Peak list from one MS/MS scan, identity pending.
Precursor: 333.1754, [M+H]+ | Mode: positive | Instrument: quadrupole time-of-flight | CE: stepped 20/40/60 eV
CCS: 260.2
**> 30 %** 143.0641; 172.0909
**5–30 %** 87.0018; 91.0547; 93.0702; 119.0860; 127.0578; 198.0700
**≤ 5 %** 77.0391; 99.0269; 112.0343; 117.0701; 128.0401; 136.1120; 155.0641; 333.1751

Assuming [M+H]+, subtracting the adduct gives 333.1754 - 1.0073 = 332.1681 Da for the neutral.
Accurate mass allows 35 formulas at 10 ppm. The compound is C17H24N4OS (+3.1 ppm, 8 rings plus double bonds).
Breaking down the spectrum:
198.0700 C8H12N3OS+, loss of C9H13N
172.0909 C7H14N3S+, loss of C10H11NO
143.0641 C6H11N2S+, loss of C11H14N2O
136.1120 C9H14N+, loss of C8H11N3OS
119.0860 C9H11+, loss of C8H14N4OS
93.0702 C7H9+, loss of C10H16N4OS
91.0547 C7H7+, loss of C10H18N4OS; benzyl/tropylium
87.0018 C2H3N2S+, loss of C15H22N2O
77.0391 C6H5+, loss of C11H20N4OS; phenyl
Which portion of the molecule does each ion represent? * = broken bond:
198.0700 *C(=O)NCc1nnc(C(C)(C)C)s1
172.0909 *NCc1nnc(C(C)(C)C)s1
143.0641 *c1nnc(C(C)(C)C)s1
136.1120 *NCCc1ccccc1C
Spectrum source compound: Cc1ccccc1CCNC(=O)NCc1nnc(C(C)(C)C)s1, C17H24N4OS.
